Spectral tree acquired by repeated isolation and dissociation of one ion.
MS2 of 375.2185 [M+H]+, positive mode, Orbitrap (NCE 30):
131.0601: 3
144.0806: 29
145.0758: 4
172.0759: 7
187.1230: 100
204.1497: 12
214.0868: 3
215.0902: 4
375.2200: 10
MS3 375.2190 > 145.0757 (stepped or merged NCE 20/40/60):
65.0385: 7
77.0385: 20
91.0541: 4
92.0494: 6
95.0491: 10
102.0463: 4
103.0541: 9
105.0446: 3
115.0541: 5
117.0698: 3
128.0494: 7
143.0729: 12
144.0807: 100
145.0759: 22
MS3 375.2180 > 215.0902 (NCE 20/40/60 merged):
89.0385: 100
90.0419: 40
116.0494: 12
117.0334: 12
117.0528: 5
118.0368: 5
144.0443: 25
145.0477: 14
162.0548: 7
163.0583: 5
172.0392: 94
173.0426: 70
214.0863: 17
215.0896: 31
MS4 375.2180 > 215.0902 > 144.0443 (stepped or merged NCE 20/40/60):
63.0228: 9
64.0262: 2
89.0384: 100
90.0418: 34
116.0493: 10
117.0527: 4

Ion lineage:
C23H27N4O+ -(C14H18N2O)-> C9H9N2+
Formula	C23H26N4O
Smiles	CC(C)CC(NC(=O)Cc1cn(C)c2ccccc12)c1nc2ccccc2[nH]1
